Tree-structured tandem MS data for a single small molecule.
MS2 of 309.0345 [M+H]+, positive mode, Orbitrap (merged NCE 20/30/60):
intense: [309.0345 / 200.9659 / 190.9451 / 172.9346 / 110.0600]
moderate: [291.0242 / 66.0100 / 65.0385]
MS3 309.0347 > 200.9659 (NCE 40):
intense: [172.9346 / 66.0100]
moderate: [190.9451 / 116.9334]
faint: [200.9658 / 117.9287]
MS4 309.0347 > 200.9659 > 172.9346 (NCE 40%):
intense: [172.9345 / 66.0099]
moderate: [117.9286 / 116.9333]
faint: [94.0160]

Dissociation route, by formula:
C12H14BrN4O+ -(C6H8N2)-> C6H6BrN2O+ -(C2H4)-> C4H2BrN2O+
Formula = C12H13BrN4O
Smiles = CCn1ncc(Br)c1C(=O)NCc1ccccn1
